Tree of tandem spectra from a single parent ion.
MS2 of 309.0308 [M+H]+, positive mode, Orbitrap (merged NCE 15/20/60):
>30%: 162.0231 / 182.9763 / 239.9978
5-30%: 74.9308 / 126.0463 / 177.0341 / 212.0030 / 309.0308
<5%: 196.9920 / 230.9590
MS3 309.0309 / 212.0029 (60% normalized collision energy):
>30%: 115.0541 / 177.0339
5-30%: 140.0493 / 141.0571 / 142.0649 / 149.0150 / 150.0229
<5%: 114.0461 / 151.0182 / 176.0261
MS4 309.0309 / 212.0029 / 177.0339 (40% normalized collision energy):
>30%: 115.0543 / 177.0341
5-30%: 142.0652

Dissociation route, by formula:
C13H11Cl2N4O+, minus C3H3N3O gives C10H8Cl2N+, minus Cl gives C10H8ClN+
Write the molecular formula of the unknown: C13H10Cl2N4O
Proposed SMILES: Clc1ccc(Cl)c(-c2ccc(CNn3cnnc3)o2)c1
